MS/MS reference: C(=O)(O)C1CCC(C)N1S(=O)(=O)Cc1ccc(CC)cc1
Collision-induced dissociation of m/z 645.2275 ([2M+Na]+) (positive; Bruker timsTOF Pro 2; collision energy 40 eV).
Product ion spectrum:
**LOW (<5%)** 119.093,150.051 [C6H9NNaO2+],156.024 [C7H8O2S+]
**MID (5-30%)** 106.063 [C5H9NNa+],119.083,159.078,270.146
**HIGH (>30%)** 154.029,334.108 [C15H21NNaO4S+]
CCS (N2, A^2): 249.0
